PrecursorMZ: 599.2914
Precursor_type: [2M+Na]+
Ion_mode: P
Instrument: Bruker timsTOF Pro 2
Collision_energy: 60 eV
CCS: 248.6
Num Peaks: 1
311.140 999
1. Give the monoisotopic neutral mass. 288.1508
2. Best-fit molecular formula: C13H24N2O3S
